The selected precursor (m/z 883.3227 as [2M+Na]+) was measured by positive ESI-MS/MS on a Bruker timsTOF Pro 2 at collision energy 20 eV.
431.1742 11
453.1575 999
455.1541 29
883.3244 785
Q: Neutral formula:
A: C21H26N4O4S
Q: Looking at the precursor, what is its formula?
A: C42H52N8NaO8S2+
